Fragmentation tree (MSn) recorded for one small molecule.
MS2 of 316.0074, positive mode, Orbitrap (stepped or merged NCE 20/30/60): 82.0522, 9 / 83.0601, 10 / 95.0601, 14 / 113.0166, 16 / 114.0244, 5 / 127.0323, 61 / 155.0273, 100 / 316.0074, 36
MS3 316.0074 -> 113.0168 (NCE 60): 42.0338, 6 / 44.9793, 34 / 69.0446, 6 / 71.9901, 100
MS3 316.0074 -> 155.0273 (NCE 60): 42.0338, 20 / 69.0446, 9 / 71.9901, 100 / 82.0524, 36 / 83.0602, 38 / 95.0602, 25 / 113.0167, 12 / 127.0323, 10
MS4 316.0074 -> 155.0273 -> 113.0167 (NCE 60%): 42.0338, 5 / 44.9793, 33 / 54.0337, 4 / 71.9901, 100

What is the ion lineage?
C12H12Cl2N3OS+ -(C8H7Cl2NO)-> C4H5N2S+
C12H12Cl2N3OS+ -(C6H5Cl2N)-> C6H7N2OS+ -(C2H2O)-> C4H5N2S+
Adduct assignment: [M+H]+. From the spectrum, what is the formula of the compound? C12H11Cl2N3OS. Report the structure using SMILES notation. c1(Cl)ccc(Cl)cc1NC(=O)CSc1nccn1C.
